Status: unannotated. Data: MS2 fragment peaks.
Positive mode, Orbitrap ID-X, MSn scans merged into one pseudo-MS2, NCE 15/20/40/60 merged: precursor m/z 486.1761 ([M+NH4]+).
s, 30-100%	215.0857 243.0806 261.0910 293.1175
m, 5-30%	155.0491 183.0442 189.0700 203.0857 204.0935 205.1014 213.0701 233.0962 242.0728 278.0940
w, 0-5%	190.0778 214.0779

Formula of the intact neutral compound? C25H24O9
What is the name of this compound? Echoside B
Structure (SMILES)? COc1c(-c2ccccc2)cc(OC2OC(C(=O)O)C(O)C(O)C2O)c(-c2ccccc2)c1O
